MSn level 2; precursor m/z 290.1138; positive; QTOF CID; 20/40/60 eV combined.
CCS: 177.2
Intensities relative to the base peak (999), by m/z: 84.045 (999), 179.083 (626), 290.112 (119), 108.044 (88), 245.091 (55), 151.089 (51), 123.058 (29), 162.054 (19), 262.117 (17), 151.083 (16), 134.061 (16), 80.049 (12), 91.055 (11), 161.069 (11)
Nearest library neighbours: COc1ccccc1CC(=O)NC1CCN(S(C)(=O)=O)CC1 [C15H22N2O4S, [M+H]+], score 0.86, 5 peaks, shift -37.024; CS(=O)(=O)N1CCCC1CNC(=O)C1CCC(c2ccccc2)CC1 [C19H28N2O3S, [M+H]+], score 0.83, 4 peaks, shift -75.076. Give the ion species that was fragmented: [M+H]+. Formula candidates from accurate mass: C14H15N3O4 (+0.9 ppm), C8H21Cl2N5O2 (-2.4 ppm), C7H12F5N7 (-3.2 ppm), C10H19F3NO3P (+3.7 ppm); 32 CHNOPSFCl formulas within 10 ppm. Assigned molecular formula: C14H15N3O4. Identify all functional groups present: amide, lactam, benzene ring. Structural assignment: CC1Oc2ccc(NC(=O)C3CCC(=O)N3)cc2NC1=O.
